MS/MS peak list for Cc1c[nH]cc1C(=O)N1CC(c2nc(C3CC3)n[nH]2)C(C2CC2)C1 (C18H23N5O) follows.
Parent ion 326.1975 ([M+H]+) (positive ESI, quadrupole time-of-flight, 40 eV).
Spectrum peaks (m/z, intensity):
strong (>30%): 108.045 [C6H6NO+] 190.135 [C11H16N3+] 219.161 [C12H19N4+]
medium (5-30%): 110.072 [C5H8N3+] 110.097 [C7H12N+] 136.088 [C7H10N3+] 148.088 [C8H10N3+] 188.119 [C11H14N3+]
Collision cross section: 178.5
